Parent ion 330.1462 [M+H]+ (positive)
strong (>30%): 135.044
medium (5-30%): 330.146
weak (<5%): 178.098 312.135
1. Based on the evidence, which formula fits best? C17H19N3O4
2. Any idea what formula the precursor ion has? C17H20N3O4+
3. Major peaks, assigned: 312.135 C17H18N3O3+, 178.098 C9H12N3O+, 135.044 C8H7O2+
4. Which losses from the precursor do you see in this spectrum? H2O (water) to 312.135
5. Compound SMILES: COc1ccccc1C(=O)N1CCCCC1c1[nH]ncc1C(=O)O
6. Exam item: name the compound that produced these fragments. 5-[1-(2-methoxybenzoyl)piperidin-2-yl]-1H-pyrazole-4-carboxylic acid
7. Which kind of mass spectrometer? Bruker timsTOF Pro 2
8. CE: 20 eV
